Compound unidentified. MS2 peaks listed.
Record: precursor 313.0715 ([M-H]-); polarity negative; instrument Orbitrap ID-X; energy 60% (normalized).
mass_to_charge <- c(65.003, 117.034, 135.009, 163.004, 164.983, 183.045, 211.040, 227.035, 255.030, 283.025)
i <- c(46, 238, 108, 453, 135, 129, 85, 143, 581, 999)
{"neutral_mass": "314.0790", "precursor_ion": "C17H13O6-", "formula": "C17H14O6", "class": "Flavonoids", "groups": "phenol; methoxy; benzene ring", "smiles": "COc1ccc(-c2cc(=O)c3c(O)c(OC)c(O)cc3o2)cc1", "name": "Pectolinarigenin"}
